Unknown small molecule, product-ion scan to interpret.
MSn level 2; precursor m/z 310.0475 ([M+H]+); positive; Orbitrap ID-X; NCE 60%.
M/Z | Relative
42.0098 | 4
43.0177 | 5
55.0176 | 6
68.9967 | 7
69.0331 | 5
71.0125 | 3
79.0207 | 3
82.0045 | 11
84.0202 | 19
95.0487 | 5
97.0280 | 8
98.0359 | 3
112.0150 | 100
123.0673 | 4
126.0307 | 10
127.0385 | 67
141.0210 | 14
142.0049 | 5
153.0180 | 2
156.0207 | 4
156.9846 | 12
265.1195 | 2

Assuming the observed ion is [M+H]+, M is 310.0475 - 1.0073 = 309.0402 Da.
Taking C14H12ClNO5 from the 34 candidates at 5 ppm (-0.6 ppm error, RDBE 9).
Candidate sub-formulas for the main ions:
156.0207 C7H7ClNO+, loss of C7H6O4
142.0049 C6H5ClNO+, loss of C8H8O4
127.0385 C6H7O3+, loss of C8H6ClNO2
123.0673 C7H9NO+, loss of C7H4ClO4
97.0280 C5H5O2+, loss of C9H8ClNO3
84.0202 C4H4O2+, loss of C10H9ClNO3
69.0331 C4H5O+, loss of C10H8ClNO4
Match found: C14H12ClNO5 / COc1ccc(NC(=O)c2cc(=O)c(OC)co2)cc1Cl
